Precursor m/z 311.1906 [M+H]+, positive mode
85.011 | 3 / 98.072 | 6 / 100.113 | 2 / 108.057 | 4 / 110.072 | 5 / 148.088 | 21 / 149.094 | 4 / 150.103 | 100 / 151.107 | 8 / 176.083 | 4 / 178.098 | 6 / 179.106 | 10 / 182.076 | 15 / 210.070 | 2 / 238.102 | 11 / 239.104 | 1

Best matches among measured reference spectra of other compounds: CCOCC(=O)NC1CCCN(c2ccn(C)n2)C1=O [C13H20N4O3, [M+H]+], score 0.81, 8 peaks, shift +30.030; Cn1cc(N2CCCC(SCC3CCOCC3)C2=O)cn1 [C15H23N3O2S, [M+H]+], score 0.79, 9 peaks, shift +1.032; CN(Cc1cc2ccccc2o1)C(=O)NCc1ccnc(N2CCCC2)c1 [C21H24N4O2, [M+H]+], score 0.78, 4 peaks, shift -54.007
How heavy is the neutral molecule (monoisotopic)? 310.1827
Q: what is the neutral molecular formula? C15H26N4OS
Assigned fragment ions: 182.076 C8H12N3S+; 150.103 C8H12N3+; 148.088 C8H10N3+
Which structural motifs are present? lactam, tertiary amine, thioether, pyrazole
Annotated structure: C(CN(CC)CC)SC1CCCN(c2cnn(C)c2)C1=O
Instrument: Bruker timsTOF Pro 2
Energy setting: 40 eV
CCS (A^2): 172.5
